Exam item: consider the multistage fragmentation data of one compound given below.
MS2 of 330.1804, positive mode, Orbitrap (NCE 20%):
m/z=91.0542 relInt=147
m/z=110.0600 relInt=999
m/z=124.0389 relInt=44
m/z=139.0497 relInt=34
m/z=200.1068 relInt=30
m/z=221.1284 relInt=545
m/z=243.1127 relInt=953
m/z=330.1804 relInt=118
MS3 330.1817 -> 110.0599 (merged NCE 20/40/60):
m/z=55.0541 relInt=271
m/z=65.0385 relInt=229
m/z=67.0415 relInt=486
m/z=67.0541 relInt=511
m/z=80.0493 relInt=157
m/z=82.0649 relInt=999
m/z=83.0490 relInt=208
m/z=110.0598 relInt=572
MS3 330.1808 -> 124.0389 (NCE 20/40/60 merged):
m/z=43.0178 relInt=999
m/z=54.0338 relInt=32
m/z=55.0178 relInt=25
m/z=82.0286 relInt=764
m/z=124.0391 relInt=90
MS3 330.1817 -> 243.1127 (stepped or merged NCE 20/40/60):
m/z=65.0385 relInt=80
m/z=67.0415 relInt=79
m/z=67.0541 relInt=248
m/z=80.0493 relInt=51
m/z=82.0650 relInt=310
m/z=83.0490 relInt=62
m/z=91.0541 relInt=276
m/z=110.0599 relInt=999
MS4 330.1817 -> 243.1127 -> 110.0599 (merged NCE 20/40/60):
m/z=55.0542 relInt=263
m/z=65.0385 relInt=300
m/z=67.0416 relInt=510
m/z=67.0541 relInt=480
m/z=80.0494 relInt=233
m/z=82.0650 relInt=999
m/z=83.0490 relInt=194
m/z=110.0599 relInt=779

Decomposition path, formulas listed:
C18H24N3O3+ -(C12H16N2O2)-> C6H8NO+
C18H24N3O3+ -(C4H9NO)-> C14H15N2O2+ -(C8H7NO)-> C6H8NO+
{"adduct": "[M+H]+", "formula": "C18H23N3O3", "smiles": "O=C(NCc1ccccc1)NCC(c1ccco1)N1CCOCC1"}
